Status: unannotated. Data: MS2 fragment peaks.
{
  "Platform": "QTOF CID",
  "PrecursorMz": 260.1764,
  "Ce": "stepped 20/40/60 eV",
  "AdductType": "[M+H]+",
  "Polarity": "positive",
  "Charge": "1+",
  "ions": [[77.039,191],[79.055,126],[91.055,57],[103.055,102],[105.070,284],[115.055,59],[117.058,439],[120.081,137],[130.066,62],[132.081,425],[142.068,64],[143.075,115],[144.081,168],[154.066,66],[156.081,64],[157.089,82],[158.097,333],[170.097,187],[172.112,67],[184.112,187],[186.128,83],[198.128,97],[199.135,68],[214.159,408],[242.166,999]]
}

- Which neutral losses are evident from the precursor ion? H2O (water) to 242.166
- Chemical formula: C15H21N3O
- Structural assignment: CCC(C)(O)Cc1cn(-c2c(C)cccc2C)nn1
